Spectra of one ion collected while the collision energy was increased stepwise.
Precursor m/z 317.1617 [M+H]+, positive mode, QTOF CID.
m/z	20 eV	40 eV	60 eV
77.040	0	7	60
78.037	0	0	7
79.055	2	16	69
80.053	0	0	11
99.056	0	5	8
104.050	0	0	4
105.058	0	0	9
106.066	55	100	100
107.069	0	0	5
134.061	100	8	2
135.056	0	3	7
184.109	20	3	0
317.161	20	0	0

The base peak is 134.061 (C8H8NO+) when the collision energy is low and 106.066 (C7H8N+) when it is high.
List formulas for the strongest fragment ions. 184.109 C8H14N3O2+; 134.061 C8H8NO+; 106.066 C7H8N+; 77.040 C6H5+. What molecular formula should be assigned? C16H20N4O3. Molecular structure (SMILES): Cn1cc(OC2COCC2NC(=O)c2[nH]ccc2C2CC2)cn1. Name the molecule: 3-cyclopropyl-N-[(3S,4S)-4-[(1-methyl-1H-pyrazol-4-yl)oxy]oxolan-3-yl]-1H-pyrrole-2-carboxamide.
